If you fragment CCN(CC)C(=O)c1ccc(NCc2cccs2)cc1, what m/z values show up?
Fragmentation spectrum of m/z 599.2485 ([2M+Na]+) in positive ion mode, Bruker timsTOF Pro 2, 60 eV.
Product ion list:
m/z 91.0518 (I=3) m/z 95.0617 (I=2) m/z 97.0110 (I=25)(C5H5S+) m/z 121.0654 (I=5) m/z 125.0708 (I=3) m/z 175.0551 (I=5) m/z 216.0480 (I=100)(C12H10NOS+) m/z 217.0601 (I=3)
